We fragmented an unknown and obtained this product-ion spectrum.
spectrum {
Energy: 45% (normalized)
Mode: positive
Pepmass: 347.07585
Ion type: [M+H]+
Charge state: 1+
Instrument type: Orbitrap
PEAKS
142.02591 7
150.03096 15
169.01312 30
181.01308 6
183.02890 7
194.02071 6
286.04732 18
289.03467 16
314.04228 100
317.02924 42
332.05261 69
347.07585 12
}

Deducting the [M+H]+ adduct from the precursor gives 347.07585 - 1.0073 = 346.0686 Da.
62 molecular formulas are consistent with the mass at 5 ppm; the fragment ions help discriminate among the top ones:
C15H16F2O5S -0.2 ppm, 100%
C13H18F4O2S2 +0.4 ppm, 100%
C17H14O8 -0.8 ppm, 100%
C8H16F2N6O3S2 -2.2 ppm, 100%
C10H14N6O6S -2.8 ppm, 100%
Rather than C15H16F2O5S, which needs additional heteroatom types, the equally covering C17H14O8 is selected (-0.8 ppm, RDBE 11).
Identify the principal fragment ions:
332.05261 C16H12O8+, loss of a methyl radical (CH3)
317.02924 C15H9O8+, loss of C2H6
314.04228 C16H10O7+, loss of CH5O
289.03467 C14H9O7+, loss of C3H6O
286.04732 C15H10O6+, loss of C2H5O2
For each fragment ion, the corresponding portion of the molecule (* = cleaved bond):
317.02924 *Oc1c(O)ccc(O)c1-c1cc(=O)c2c(O)cc(O)c(O*)c2o1
286.04732 *c1c(O)ccc(O)c1-c1cc(=O)c2c(O)cc(O)c(*)c2o1
What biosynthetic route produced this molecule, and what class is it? Shikimates and Phenylpropanoids / Flavonoids
Pretty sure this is Ganhuangenin, C17H14O8, SMILES COc1c(O)ccc(O)c1-c1cc(=O)c2c(O)cc(O)c(OC)c2o1.
